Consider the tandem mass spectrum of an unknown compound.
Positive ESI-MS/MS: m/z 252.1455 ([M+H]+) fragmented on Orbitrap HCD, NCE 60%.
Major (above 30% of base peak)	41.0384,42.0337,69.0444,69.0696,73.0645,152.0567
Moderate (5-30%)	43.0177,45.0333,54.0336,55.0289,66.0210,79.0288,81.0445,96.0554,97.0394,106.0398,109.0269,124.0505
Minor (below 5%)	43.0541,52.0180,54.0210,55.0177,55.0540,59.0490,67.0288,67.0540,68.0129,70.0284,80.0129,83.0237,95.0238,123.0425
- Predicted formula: C11H17N5O2
- Assigned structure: COC(C)(C)CCn1cnc2c(nnn2C)c1=O
